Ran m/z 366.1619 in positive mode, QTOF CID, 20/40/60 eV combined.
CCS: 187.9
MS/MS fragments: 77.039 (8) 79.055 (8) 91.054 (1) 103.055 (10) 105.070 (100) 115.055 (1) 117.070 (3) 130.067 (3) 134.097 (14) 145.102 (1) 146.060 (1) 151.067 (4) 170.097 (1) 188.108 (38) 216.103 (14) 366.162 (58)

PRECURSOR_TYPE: [M+H]+. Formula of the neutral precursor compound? C21H20FN3O2. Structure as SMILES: Cc1cc(-c2noc(C3CC(=O)N(CCc4ccccc4)C3)n2)ccc1F.
